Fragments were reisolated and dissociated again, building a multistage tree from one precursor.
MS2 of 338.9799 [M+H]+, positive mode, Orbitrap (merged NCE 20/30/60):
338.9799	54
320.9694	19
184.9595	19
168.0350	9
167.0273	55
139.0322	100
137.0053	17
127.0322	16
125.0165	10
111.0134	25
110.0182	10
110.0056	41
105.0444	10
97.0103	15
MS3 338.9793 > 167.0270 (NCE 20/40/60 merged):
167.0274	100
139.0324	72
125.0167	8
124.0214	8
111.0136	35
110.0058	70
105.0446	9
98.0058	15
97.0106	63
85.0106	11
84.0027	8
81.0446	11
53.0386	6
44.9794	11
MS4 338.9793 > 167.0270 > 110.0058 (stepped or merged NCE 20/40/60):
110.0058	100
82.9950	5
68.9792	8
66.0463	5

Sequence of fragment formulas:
C13H12BrN2O2S+ -(C6H5BrO)-> C7H7N2OS+ -(C2H3NO)-> C5H4NS+
Formula: C13H11BrN2O2S
Smiles: O=C(COc1cccc(Br)c1)NN=Cc1cccs1
Name: 2-(3-bromophenoxy)-N'-(2-thienylmethylene)acetohydrazide
